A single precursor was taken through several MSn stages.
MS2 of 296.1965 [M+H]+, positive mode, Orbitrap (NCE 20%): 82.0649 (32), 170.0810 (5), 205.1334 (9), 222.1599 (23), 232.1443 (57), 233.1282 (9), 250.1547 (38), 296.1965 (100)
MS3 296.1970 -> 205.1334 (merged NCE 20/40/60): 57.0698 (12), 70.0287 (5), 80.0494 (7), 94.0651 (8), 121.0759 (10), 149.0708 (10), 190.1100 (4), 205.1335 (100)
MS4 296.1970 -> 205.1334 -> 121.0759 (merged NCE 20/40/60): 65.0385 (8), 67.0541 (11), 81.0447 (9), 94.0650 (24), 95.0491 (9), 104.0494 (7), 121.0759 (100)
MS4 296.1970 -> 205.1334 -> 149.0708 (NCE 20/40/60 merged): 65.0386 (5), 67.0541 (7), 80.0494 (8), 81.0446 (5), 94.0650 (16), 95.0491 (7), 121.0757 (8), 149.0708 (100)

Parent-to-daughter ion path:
C15H26N3O3+ -(C3H9NO2)-> C12H17N2O+ -(C5H8O)-> C7H9N2+
C15H26N3O3+ -(C3H9NO2)-> C12H17N2O+ -(C4H8)-> C8H9N2O+
Q: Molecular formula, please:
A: C15H25N3O3
Q: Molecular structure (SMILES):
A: CCOC1CN(C(=O)c2coc(C(C)(C)C)n2)CC1CN
Q: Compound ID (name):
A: rac-1-[(3R,4S)-1-(2-tert-butyl-1,3-oxazole-4-carbonyl)-4-ethoxypyrrolidin-3-yl]methanamine
